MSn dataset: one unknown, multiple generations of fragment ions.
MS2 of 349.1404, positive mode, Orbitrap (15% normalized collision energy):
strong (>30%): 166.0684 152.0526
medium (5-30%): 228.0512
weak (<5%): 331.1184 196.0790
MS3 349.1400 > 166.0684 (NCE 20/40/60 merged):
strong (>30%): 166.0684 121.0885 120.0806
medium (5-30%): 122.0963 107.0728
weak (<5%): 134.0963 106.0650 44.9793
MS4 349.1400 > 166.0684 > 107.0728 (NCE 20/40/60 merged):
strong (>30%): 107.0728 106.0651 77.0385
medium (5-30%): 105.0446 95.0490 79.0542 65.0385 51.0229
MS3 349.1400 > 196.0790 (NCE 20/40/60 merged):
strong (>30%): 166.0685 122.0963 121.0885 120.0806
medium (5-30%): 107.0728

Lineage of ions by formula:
C18H25N2OS2+ -(C9H13NOS)-> C9H12NS+ -(C2H3S)-> C7H9N+
C18H25N2OS2+ -(C8H11NS)-> C10H14NOS+
adduct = [M+H]+
formula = C18H24N2OS2
smiles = CN(C)c1ccc(SCOCSc2ccc(N(C)C)cc2)cc1
